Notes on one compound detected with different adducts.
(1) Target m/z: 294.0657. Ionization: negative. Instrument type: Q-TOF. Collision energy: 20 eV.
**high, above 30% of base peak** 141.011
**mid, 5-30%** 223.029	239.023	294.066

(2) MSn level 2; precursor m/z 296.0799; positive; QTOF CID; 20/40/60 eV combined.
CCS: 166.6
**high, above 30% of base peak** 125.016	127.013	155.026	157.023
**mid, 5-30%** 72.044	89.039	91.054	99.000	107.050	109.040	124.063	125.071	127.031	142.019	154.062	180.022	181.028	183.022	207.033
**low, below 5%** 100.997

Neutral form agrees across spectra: 295.0730 from 294.0657 as [M-H]-; 295.0726 from 296.0799 as [M+H]+.
Q: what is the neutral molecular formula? C13H14ClN3O3. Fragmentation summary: from the [M+H]+ precursor, 155.026 C8H8ClO+; 154.062 C6H8N3O2+; 125.016 C7H6Cl+; 99.000 C5H4Cl+; 89.039 C7H5+. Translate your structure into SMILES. CCc1nonc1NC(=O)COc1ccc(Cl)cc1C.
